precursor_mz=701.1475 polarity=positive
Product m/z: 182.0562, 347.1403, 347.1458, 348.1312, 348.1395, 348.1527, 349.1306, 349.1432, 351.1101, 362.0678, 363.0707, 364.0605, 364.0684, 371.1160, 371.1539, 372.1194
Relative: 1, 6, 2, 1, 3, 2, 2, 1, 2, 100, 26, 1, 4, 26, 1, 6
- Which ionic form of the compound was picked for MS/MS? [2M+Na]+
- State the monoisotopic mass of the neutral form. 339.0790
- State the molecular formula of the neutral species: C16H13N5O2S
- MS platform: Bruker timsTOF Pro 2
- Which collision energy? 40 eV
- Collision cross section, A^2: 252.3
